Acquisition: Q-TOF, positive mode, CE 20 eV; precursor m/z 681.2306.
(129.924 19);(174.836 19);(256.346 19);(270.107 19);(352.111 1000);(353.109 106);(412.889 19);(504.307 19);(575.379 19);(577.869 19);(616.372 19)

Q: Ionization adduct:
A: [2M+Na]+
Q: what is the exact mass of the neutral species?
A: 329.1198
Q: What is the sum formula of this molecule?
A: C17H19N3O2S
